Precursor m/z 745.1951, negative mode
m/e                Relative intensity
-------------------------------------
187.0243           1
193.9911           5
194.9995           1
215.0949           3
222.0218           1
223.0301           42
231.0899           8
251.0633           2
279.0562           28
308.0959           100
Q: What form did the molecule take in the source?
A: [2M-H]-
Q: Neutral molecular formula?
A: C16H20FNO6S
Q: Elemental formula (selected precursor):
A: C32H39F2N2O12S2-
Q: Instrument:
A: Bruker timsTOF Pro 2
Q: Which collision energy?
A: 60 eV
Q: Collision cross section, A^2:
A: 254.8
